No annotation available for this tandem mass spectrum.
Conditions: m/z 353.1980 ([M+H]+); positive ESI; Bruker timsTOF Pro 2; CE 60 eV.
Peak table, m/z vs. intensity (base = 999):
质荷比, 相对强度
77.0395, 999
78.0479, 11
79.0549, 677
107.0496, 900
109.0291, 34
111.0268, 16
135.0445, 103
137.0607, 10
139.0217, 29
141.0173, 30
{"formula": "C20H24N4O2", "smiles": "O=C(c1ccoc1C1CC1)N1CC(c2nc(C3CC3)n[nH]2)C(C2CC2)C1"}
